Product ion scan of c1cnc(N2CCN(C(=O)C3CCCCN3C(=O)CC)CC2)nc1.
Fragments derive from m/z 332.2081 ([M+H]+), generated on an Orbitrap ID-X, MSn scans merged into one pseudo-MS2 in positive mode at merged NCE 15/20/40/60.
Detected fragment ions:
strong (>30%): 168.102 [C9H14NO2+] 140.107 [C8H14NO+] 84.081 [C5H10N+]
medium (5-30%): 57.033 [C3H5O+] 56.050 [C3H6N+]
weak (<5%): 172.133
